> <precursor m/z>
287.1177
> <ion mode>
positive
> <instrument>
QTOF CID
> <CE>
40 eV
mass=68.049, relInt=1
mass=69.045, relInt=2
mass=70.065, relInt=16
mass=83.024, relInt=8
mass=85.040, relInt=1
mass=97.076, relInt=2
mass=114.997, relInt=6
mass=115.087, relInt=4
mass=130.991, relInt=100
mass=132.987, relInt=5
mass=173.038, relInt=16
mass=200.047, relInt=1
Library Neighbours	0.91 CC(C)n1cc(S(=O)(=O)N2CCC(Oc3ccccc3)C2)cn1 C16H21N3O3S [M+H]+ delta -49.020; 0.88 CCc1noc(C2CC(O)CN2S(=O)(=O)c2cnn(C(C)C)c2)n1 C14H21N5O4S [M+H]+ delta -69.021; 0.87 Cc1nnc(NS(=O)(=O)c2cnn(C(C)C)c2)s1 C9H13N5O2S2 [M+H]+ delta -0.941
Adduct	[M+H]+
Formula	C11H18N4O3S
Smiles	CC(C)n1cc(S(=O)(=O)N(CC(N)=O)C2CC2)cn1
